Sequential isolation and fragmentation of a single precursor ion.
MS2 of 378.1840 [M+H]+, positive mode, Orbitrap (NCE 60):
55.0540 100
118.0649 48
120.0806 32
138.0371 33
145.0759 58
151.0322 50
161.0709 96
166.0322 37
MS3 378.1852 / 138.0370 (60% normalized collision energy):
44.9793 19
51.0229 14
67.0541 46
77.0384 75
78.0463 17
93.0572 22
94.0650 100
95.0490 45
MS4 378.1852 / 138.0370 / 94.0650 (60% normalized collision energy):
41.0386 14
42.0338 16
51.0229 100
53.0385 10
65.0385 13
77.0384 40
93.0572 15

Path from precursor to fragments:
C19H28N3O3S+, minus C12H20N2O3 gives C7H8NS+, minus CS gives C6H8N+
1. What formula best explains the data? C19H27N3O3S
2. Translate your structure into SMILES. CCCCN1N=C(C(=O)N2CCCCCC2)S(=O)(=O)c2ccc(C)cc21
3. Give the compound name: 1-AZEPANYL(1-BUTYL-7-METHYL-4,4-DIOXIDO-1H-4,1,2-BENZOTHIADIAZIN-3-YL)METHANONE
